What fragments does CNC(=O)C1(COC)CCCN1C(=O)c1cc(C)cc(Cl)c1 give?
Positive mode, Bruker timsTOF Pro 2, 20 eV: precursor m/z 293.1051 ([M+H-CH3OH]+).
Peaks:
153.011	59	C8H6ClO+
250.065	6	C13H13ClNO2+
252.079	7	C13H15ClNO2+
266.094	24	C14H17ClNO2+
293.105	100	C15H18ClN2O2+
CCS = 168.0
